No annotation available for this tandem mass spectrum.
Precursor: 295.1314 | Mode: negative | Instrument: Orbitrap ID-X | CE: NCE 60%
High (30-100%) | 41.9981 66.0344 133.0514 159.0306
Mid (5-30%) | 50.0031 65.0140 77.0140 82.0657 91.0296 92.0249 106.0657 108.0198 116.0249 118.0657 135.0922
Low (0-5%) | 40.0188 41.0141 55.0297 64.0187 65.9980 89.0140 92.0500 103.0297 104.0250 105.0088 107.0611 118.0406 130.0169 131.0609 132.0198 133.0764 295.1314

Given [M-H]-, one obtains M = 295.1314 + 1.0073 = 296.1387 Da.
Filtering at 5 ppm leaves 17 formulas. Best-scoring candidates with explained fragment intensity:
C15H16N6O +0.4 ppm, 100%
C12H17FN6O2 -3.5 ppm, 100%
C14H20N2O5 +4.9 ppm, 57%
Coverage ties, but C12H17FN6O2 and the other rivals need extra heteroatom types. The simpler C15H16N6O is right (+0.4 ppm; RDBE 11).
Main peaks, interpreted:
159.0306 C7H3N4O-, loss of C8H12N2
135.0922 C8H11N2-, loss of C7H4N4O
133.0514 C6H5N4-, loss of C9H10N2O
116.0249 C6H2N3-, loss of C9H13N3O
106.0657 C7H8N-, loss of C8H7N5O
92.0249 C4H2N3-, loss of C11H13N3O
91.0296 C5H3N2-, loss of C10H12N4O
77.0140 C4HN2-, loss of C11H14N4O
41.9981 CNO-, loss of C14H15N5; cyanate
The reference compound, c1c(NC(=O)c2c3c(nn2C)CCCC3)ccc2ncnn12, has the formula C15H16N6O.
